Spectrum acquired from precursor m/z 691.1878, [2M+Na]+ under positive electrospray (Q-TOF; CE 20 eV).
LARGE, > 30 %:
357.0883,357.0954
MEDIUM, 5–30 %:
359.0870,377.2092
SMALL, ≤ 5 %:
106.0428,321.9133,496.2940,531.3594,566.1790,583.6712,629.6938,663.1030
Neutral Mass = 334.0987
Formula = C16H18N2O4S
Rdbe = 9
